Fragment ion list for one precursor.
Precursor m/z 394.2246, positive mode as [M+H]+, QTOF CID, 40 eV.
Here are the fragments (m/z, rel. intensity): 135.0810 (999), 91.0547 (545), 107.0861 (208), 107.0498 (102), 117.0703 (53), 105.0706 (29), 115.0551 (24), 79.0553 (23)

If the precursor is [M+H]+, then M = 394.2246 - 1.0073 = 393.2173 Da.
Taking C22H27N5O2 from the 45 candidates at 10 ppm (+2.2 ppm error, RDBE 12).
Peak-by-peak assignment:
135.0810 C9H11O+, loss of C13H17N5O
117.0703 C9H9+, loss of C13H19N5O2
107.0861 C8H11+, loss of C14H17N5O2
107.0498 C7H7O+, loss of C15H21N5O
91.0547 C7H7+, loss of C15H21N5O2; benzyl/tropylium
The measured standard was 4-[(2-ethoxyphenyl)methyl]-2-methyl-1-{3-methyl-3H-imidazo[4,5-b]pyridine-7-carbonyl}piperazine (C22H27N5O2), SMILES CCOc1ccccc1CN1CCN(C(=O)c2ccnc3c2ncn3C)C(C)C1.
